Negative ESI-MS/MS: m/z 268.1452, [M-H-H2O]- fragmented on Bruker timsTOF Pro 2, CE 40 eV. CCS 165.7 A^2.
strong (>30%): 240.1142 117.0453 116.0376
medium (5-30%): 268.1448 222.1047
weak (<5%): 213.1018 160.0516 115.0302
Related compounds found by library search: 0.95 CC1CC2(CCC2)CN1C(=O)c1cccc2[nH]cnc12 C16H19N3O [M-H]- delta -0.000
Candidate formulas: C16H21N3O2 (-1.2 ppm), C11H21F4N3O (+3.4 ppm), C11H24F3N3S (-4.4 ppm), C14H20F3N3 (+7.3 ppm); 16 CHNOPSFCl formulas within 10 ppm
Assigned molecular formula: C16H21N3O2
Precursor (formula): C16H18N3O-
SMILES: O=C(O)C1CCCN(c2cc(C3CC3)nc(C3CC3)n2)C1
